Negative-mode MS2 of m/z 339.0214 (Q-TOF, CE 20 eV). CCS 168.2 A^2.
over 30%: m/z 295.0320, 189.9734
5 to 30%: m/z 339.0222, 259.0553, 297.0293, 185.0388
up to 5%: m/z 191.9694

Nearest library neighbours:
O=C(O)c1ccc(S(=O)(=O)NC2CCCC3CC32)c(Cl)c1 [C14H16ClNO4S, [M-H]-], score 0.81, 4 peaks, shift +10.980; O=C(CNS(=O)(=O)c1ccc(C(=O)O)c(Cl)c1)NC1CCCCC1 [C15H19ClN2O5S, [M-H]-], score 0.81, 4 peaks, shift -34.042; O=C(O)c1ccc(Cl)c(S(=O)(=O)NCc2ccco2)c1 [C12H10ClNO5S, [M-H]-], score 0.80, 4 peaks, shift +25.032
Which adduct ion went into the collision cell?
[M-H]-
Identify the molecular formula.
C14H13ClN2O4S
Identify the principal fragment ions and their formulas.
295.0320 C13H12ClN2O2S-, 259.0553 C13H11N2O2S-, 189.9734 C6H5ClNO2S-
Which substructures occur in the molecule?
carboxylic acid; sulfonamide; benzene ring; pyridine; aryl chloride
Identify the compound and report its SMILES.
O=S(=O)(NC(C)c1ccccn1)c1cc(C(=O)O)ccc1Cl
